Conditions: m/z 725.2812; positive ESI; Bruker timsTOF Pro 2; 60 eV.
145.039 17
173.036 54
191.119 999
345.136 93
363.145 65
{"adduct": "[2M+H]+", "formula": "C20H18N4O3", "name": "4-oxo-N-[3-(2-oxopiperidin-1-yl)phenyl]-1,4-dihydrocinnoline-3-carboxamide", "smiles": "O=C(Nc1cccc(N2CCCCC2=O)c1)c1n[nH]c2ccccc2c1=O"}
